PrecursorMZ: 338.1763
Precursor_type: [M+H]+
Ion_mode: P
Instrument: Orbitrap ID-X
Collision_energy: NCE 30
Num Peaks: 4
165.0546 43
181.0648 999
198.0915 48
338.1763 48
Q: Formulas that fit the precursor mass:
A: C18H24FNO4 (+0.3 ppm), C14H29ClN3O2P (+1.3 ppm), C14H23N7OS (+1.6 ppm), C11H24FN7O2S (-1.8 ppm), C21H23NO3 (+3.6 ppm); 18 CHNOPSFCl formulas within 5 ppm
Q: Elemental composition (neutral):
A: C21H23NO3
Q: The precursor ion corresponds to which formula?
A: C21H24NO3+
Q: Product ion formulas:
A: 198.0915 C13H12NO+; 181.0648 C13H9O+; 165.0546 C9H9O3+
Q: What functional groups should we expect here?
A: amide, benzene ring
Q: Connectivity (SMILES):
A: O=C(NC1CCC2OCCOC2C1)c1ccc(-c2ccccc2)cc1
